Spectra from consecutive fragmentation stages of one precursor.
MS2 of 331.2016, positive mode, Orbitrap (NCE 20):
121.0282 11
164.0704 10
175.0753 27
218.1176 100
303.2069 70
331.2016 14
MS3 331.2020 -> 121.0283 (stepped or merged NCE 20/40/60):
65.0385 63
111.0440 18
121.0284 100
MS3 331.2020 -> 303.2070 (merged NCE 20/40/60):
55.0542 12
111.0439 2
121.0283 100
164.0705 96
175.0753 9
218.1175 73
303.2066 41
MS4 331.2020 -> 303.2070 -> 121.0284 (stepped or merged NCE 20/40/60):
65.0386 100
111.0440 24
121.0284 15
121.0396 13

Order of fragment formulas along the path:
C19H27N2O3+ -(C12H22N2O)-> C7H5O2+
C19H27N2O3+ -(CO)-> C18H27N2O2+ -(C11H22N2)-> C7H5O2+
ADDUCT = [M+H]+
FORMULA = C19H26N2O3
SMILES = CC(C)CC1C(=O)NCCN1C(=O)c1ccc(OCC2CC2)cc1
